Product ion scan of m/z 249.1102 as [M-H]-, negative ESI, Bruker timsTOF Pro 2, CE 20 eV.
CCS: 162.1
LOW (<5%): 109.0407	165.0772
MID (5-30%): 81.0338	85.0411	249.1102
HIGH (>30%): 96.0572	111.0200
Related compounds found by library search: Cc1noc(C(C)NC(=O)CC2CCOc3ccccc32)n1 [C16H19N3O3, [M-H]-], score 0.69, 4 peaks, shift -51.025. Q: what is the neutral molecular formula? C10H14N6O2. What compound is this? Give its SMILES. Cc1noc(C(C)NC(=O)Nc2ccnn2C)n1. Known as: 1-[1-(3-methyl-1,2,4-oxadiazol-5-yl)ethyl]-3-(1-methyl-1H-pyrazol-5-yl)urea.
